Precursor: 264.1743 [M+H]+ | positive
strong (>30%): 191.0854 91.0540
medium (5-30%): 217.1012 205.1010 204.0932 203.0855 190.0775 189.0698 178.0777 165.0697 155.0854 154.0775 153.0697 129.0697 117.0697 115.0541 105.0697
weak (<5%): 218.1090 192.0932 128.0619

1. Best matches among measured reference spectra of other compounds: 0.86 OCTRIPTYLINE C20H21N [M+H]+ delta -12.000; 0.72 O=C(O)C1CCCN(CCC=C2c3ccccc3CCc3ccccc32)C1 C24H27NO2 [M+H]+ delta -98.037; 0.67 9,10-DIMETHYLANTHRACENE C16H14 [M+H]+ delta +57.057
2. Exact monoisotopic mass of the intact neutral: 263.1674
3. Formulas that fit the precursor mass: C9H19F2N7 (+0.1 ppm), C11H25N3O2S (+1.0 ppm), C19H21N (-1.4 ppm)
4. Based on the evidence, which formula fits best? C19H21N
5. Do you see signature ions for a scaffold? 91.0540 = benzyl/tropylium
6. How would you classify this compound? Benzenoids / Dibenzocycloheptenes
7. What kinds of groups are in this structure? secondary amine; benzene ring
8. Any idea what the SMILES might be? CNCCCC1c2ccccc2C=Cc2ccccc21
9. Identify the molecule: protriptyline
10. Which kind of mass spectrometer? Orbitrap ID-X
11. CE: 60% (normalized)
